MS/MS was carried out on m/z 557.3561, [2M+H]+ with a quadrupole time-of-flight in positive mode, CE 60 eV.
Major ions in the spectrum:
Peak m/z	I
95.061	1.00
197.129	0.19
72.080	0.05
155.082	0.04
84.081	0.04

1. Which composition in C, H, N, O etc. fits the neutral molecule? C14H22N4O2
2. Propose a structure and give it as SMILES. CC(C)N(Cc1cnn(C)c1)C(=O)C1CC(=O)N(C)C1
3. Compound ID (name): 1-methyl-N-[(1-methyl-1H-pyrazol-4-yl)methyl]-5-oxo-N-(propan-2-yl)pyrrolidine-3-carboxamide
